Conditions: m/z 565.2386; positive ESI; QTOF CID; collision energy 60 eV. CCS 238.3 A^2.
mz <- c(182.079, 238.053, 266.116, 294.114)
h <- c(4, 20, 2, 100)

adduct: [2M+Na]+
neutral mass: 271.1242
formula: C13H21NO3S
rdbe: 4
smiles: c1(OC)cc(S(=O)(=O)NC(C)(C)C)c(C)cc1C
